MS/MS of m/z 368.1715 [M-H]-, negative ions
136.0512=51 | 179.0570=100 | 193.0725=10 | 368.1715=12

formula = C19H23N5O3
fragments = 193.0725 C8H9N4O2-; 179.0570 C7H7N4O2-
rdbe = 11
smiles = CCC(C)c1ccc(NC(=O)Cn2cnc3c2c(=O)n(C)c(=O)n3C)cc1
instrument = Orbitrap ID-X
collision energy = 30% (normalized)
